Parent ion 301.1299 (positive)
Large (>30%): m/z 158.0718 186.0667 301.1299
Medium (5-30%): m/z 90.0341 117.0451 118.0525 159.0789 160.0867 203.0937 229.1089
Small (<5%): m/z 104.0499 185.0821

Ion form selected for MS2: [M+H]+
Calc. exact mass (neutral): 300.1222
Formula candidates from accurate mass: C14H24Cl2F2 (+1.0 ppm), C15H16N4O3 (+1.3 ppm), C9H22Cl2N6O (-2.0 ppm), C14H20O7 (+5.7 ppm), C10H22F2N4S2 (-9.2 ppm); 36 CHNOPSFCl formulas within 10 ppm
Give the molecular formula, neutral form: C15H16N4O3
Determine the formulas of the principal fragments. 229.1089 C12H13N4O+, 203.0937 C10H11N4O+, 186.0667 C10H8N3O+, 185.0821 C10H9N4+, 160.0867 C9H10N3+, 158.0718 C9H8N3+, 104.0499 C7H6N+, 90.0341 C6H4N+
Compound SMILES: Cc1nnc(-c2ccc(C(=O)NC3CC(C(=O)O)C3)cc2)[nH]1
Instrument: Bruker timsTOF Pro 2
CE: 20/40/60 eV combined
Collision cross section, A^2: 179.7
